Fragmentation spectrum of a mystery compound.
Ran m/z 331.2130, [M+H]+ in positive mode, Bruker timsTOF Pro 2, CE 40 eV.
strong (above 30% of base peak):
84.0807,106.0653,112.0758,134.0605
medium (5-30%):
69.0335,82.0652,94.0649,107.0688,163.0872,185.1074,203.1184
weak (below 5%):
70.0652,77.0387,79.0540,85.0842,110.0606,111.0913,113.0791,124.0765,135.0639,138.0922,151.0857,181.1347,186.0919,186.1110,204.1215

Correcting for [M+H]+, the parent compound comes out at 331.2130 - 1.0073 = 330.2057 Da.
Within 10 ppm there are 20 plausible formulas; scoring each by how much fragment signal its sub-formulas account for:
C18H26N4O2 +0.4 ppm, 96%
C15H27FN4O3 -3.0 ppm, 80%
C16H31N2O3P -4.6 ppm, 75%
C11H23FN10O +5.1 ppm, 94%
C15H30N4O2S -9.8 ppm, 78%
Parsimony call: C18H26N4O2 (+0.4 ppm, RDBE 8) beats C11H23FN10O, which covers the fragments equally but needs more heteroatom kinds.
Candidate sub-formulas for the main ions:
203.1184 C12H15N2O+, loss of C6H12N2O
185.1074 C12H13N2+, loss of C6H14N2O2
163.0872 C9H11N2O+, loss of C9H16N2O
134.0605 C8H8NO+, loss of C10H19N3O
112.0758 C6H10NO+, loss of C12H17N3O
106.0653 C7H8N+, loss of C11H19N3O2
84.0807 C5H10N+, loss of C13H17N3O2
82.0652 C5H8N+, loss of C13H19N3O2
69.0335 C4H5O+, loss of C14H22N4O
Product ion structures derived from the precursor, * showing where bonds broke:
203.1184 *CC1CCN1C(=O)c1cc(C)cc(C)n1
163.0872 *CN(*)C(=O)c1cc(C)cc(C)n1
134.0605 *C(=O)c1cc(C)cc(C)n1
112.0758 *C(=O)C1CCN(C)C1
Our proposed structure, Cc1cc(C)nc(C(=O)N2CCC2CNC(=O)C2CCN(C)C2)c1, matches the formula C18H26N4O2.
Exact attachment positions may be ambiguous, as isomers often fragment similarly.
